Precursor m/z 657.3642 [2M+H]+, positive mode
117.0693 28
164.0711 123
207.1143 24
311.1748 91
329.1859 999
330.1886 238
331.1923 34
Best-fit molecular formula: C19H24N2O3
Key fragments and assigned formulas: 329.1859 C19H25N2O3+; 311.1748 C19H23N2O2+; 164.0711 C9H10NO2+
Any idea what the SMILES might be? CC(C)c1cc(C(=O)N(C)CC(O)Cc2ccccc2)cc(O)n1
Instrument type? Bruker timsTOF Pro 2
Which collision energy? stepped 20/40/60 eV
CCS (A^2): 251.3
